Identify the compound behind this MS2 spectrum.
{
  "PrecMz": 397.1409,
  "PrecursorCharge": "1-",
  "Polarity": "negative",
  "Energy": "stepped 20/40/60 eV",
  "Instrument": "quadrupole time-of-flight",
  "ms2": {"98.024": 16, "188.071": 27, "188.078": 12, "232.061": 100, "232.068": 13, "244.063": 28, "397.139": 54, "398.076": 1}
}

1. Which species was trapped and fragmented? [M-H]-
2. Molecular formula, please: C21H22N2O6
3. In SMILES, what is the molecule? COc1ccc(N2CC(C(=O)NCc3cccc(C(=O)O)c3)CC2=O)cc1OC
4. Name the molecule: 3-({[1-(3,4-dimethoxyphenyl)-5-oxopyrrolidin-3-yl]formamido}methyl)benzoic acid
